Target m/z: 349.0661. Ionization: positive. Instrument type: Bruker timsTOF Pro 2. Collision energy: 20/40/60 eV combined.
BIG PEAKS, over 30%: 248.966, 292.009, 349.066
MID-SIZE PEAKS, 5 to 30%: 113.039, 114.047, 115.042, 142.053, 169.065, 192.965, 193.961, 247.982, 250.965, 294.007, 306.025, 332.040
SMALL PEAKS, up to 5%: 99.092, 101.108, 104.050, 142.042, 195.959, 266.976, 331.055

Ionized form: [M+H]+. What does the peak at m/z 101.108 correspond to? C5H13N2+. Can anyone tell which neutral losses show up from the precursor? H3N (ammonia) to 332.040. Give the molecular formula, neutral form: C15H17BrN4O. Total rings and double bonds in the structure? 9. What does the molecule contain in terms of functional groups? amide; secondary amine; benzene ring; piperazine; pyrazole; aryl bromide. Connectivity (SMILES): CC1CN(C(=O)c2[nH]nc(-c3ccccc3)c2Br)CCN1. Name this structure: 1-(4-bromo-3-phenyl-1H-pyrazole-5-carbonyl)-3-methylpiperazine.
